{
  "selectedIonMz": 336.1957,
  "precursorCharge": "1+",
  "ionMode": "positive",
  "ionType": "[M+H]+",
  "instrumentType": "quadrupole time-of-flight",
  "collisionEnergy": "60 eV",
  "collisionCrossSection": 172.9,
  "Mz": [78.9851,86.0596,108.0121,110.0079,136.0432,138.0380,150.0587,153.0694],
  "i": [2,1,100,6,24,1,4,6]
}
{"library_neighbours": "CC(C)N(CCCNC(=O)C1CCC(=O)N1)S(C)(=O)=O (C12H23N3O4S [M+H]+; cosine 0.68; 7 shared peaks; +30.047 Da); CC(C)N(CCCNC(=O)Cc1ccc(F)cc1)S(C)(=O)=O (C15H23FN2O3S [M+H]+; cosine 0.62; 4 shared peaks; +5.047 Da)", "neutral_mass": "335.1879", "formula": "C14H29N3O4S", "precursor_ion": "C14H30N3O4S+", "fragments": "153.0694 C4H13N2O2S+, 136.0432 C4H10NO2S+, 108.0121 C2H6NO2S+", "groups": "amide, sulfonamide", "name": "2,2-dimethyl-N-[({3-[N-(propan-2-yl)methanesulfonamido]propyl}carbamoyl)methyl]propanamide", "smiles": "CC(C)N(CCCNC(=O)CNC(=O)C(C)(C)C)S(C)(=O)=O"}
